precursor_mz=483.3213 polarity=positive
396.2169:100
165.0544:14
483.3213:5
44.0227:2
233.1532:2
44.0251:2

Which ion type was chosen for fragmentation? [M]+. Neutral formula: C29H43N2O4+. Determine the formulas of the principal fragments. 396.2169 C24H30NO4+. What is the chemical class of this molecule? Benzene and substituted derivatives / Anilides. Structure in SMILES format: CCCCCCCCOc1ccccc1C(=O)Nc1ccc(C(=O)OCC[N+](C)(CC)CC)cc1. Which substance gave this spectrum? Otilonium. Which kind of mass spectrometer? Orbitrap ID-X. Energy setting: 30% (normalized).
